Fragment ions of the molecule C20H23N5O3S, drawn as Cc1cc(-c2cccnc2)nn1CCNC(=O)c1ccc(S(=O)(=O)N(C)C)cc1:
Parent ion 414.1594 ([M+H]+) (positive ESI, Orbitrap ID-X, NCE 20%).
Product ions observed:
Large [over 30%]: m/z 414.1589 [C20H24N5O3S+]
Medium [5 to 30%]: m/z 255.0798 [C11H15N2O3S+] / 369.1014 [C18H17N4O3S+]
Small [up to 5%]: m/z 46.0163 / 160.0867 [C9H10N3+]
